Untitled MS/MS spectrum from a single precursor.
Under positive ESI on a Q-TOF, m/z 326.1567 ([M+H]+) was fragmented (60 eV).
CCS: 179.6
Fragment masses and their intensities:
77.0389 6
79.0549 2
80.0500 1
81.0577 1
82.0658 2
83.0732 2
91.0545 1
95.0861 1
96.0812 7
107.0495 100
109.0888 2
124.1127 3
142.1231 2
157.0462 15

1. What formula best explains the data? C17H21F2NO3
2. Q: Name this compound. 2-[4-(difluoromethoxy)phenyl]-1-{7-oxa-2-azaspiro[4.5]decan-2-yl}ethan-1-one
3. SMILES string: O=C(Cc1ccc(OC(F)F)cc1)N1CCC2(CCCOC2)C1
